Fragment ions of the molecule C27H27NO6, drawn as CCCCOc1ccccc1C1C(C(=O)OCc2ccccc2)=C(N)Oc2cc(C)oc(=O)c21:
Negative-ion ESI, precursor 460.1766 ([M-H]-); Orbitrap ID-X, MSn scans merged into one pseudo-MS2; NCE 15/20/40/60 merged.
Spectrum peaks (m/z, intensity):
# ProductMz	Relative intensity [%]
41.0030	9
65.9981	100
81.0342	30
125.0235	11
174.0547	31
